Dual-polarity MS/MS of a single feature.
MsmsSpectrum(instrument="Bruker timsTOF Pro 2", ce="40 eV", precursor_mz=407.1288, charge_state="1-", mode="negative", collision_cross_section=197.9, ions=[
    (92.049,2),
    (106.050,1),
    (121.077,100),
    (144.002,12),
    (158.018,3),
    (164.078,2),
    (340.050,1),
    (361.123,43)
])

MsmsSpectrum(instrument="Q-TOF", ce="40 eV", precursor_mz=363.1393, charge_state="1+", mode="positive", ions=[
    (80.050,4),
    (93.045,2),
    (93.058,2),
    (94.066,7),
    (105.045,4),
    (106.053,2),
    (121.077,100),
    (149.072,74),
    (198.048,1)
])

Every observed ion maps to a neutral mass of 362.1306 from 407.1288 as [M+HCOO]-, 362.1320 from 363.1393 as [M+H]+.
{"formula": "C18H20ClFN4O", "fragments": "from the [M+H]+ precursor, 149.072 C8H9N2O+; 80.050 C5H6N+", "smiles": "Cn1ncc(C(=O)NC2CCN(c3ccc(Cl)c(F)c3)C2)c1C1CC1"}
